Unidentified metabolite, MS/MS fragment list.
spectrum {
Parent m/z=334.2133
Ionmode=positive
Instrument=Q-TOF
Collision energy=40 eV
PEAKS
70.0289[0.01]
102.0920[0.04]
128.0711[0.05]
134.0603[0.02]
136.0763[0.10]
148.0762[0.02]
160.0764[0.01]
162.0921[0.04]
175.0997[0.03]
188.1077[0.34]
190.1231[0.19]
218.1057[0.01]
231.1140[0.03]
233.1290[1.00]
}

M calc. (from [M+H]+): 334.2133 - 1.0073 = 333.2060 Da
18 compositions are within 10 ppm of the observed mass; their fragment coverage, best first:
C18H27N3O3 +2.3 ppm, 100%
C11H24FN9O2 +7.0 ppm, 96%
C12H28N7O2P +5.4 ppm, 68%
On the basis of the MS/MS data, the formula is C18H27N3O3 (+2.3 ppm; 7 rings and double bonds).
Going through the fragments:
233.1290 C13H17N2O2+, loss of C5H11NO
190.1231 C12H16NO+, loss of C6H12N2O2
188.1077 C12H14NO+, loss of C6H14N2O2
136.0763 C8H10NO+, loss of C10H18N2O2
128.0711 C6H10NO2+, loss of C12H18N2O
Interpreted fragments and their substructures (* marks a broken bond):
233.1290 *C(=O)NCC1CCN(c2cccc(OC)c2)C1
190.1231 *CC1CCN(c2cccc(OC)c2)C1
188.1077 *CC1CCN(c2cccc(OC)c2)C1
128.0711 *C(=O)N1CCOC(C)C1
Conclusion: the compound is c1c(OC)cccc1N1CCC(CNC(=O)N2CCOC(C)C2)C1, formula C18H27N3O3.
